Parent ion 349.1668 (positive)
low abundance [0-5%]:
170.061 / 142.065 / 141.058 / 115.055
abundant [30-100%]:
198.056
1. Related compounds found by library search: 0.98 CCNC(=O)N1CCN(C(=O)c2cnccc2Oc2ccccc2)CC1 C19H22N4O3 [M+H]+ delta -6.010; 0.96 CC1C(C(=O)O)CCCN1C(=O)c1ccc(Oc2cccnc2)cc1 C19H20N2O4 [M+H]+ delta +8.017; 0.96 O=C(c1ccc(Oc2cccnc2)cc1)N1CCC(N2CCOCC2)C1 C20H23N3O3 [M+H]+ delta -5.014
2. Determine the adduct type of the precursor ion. [M+H]+
3. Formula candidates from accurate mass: C12H22ClFN8O (+1.8 ppm), C20H20N4O2 (+2.6 ppm), C15H26FN2O4P (-5.5 ppm), C18H30Cl2O2 (-7.9 ppm); 60 CHNOPSFCl formulas within 10 ppm
4. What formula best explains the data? C20H20N4O2
5. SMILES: O=C(c1ccc(Oc2cccnc2)cc1)N1CCCCC1c1cn[nH]c1
6. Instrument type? Bruker timsTOF Pro 2
7. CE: 40 eV
8. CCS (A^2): 179.8
